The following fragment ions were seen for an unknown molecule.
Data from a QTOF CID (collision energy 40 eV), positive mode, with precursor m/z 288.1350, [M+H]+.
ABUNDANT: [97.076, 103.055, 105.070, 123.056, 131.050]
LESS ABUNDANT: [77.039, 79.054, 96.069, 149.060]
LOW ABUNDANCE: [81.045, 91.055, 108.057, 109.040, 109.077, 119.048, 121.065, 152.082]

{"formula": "C15H17N3O3", "rdbe": "9", "groups": "carboxylic acid, amide, benzene ring, pyrazole", "smiles": "c1(C(=O)O)ccc(CCNC(=O)c2cc(C)nn2C)cc1"}
